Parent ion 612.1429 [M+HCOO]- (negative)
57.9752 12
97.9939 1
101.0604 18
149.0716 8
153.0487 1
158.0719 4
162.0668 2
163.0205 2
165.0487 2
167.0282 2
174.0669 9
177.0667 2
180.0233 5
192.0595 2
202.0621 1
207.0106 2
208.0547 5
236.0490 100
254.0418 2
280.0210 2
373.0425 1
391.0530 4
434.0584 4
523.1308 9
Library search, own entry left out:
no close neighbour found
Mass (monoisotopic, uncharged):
567.1458
Formulas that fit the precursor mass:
C24H27F5NO7P (+0.3 ppm), C23H29N5O8S2 (-1.9 ppm), C19H36ClF5NO4PS2 (+2.6 ppm); 329 CHNOPSFCl formulas within 5 ppm
Which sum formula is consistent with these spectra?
C23H29N5O8S2
Fragment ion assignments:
523.1308 C22H27N4O7S2-; 180.0233 C7H6N3OS-; 149.0716 C8H9N2O-; 101.0604 C5H9O2-; 57.9752 CNS-
Which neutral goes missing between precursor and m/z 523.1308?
C2H3NO3
Can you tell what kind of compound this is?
Organoheterocyclic compounds > Lactams > Beta lactams
Best-matching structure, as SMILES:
C(=O)(NC1C(=O)N2C(C(=O)OCOC(=O)C(C)(C)C)=C(COC(N)=O)CSC12)C(=CCC)c1csc(N)n1
Title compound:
Cefcapene pivoxil
Instrument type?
Orbitrap ID-X
CE:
NCE 15/20/60 merged
